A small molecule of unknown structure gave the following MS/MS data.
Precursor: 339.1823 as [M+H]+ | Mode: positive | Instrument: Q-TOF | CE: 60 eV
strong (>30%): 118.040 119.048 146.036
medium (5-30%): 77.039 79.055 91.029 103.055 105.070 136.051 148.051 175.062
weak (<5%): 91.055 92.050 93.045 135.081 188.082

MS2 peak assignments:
175.062 C8H7N4O+, 148.051 C7H6N3O+, 146.036 C7H4N3O+, 119.048 C8H7O+, 118.040 C6H4N3+
Fragment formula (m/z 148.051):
C7H6N3O+
The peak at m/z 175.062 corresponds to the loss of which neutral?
C11H16O
Characteristic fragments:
91.055 = benzyl/tropylium, 77.039 = phenyl
Elemental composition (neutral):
C19H22N4O2
IHD?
11
Groups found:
amide; methoxy; benzene ring; pyridine; pyrazole
Structure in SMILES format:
COc1ccccc1CCNC(=O)c1cnc2c(cnn2C(C)C)c1
